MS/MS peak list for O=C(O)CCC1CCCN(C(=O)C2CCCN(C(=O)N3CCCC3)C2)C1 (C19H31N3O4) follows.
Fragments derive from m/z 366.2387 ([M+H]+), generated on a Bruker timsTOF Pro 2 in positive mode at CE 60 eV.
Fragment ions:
mass  abundance  Ion
79.055  5  C6H7+
81.070  6  C6H9+
84.081  13  C5H10N+
93.070  3  C7H9+
95.086  26  C7H11+
96.082  100  C6H10N+
98.061  47  C5H8NO+
110.097  4  C7H12N+
123.081  14  C8H11O+
138.092  28  C8H12NO+
140.071  8  C7H10NO2+
140.108  94  C8H14NO+
166.087  7  C9H12NO2+
170.118  15  C9H16NO2+
CCS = 190.1
